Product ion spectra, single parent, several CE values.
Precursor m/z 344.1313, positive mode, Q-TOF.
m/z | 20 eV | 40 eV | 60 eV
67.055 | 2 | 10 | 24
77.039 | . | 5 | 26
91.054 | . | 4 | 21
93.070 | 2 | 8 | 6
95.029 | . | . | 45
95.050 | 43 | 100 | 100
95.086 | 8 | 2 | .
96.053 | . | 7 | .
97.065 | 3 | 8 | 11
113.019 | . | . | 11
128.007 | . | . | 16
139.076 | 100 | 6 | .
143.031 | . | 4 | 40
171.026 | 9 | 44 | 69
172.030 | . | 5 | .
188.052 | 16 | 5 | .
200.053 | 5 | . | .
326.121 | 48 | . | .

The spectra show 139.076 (C8H11O2+) as the strongest signal at low energy, with 95.050 (C6H7O+) taking its place at high energy.
{"adduct": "[M+H]+", "fragments": "326.121 C16H18F2NO4+, 188.052 C8H8F2NO2+, 171.026 C8H5F2O2+, 143.031 C7H5F2O+, 139.076 C8H11O2+, 128.007 C6H2F2O+, 113.019 C6H3F2+, 97.065 C6H9O+", "formula": "C16H19F2NO5", "smiles": "O=C(NCC(C(=O)O)C1CCOCC1)c1c(F)ccc(OC)c1F"}
